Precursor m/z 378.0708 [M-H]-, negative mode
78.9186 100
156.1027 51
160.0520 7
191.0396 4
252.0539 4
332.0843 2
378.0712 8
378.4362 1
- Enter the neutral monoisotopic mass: 379.0783
- Which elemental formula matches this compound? C18H22BrNO3
- Predicted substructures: carboxylic acid; amide; benzene ring; piperidine; aryl bromide
- What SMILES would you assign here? C1CCC(CCC(=O)O)CN1C(=O)C1CC1c1cccc(Br)c1
- Instrument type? Bruker timsTOF Pro 2
- CE: 40 eV
- Collision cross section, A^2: 194.4
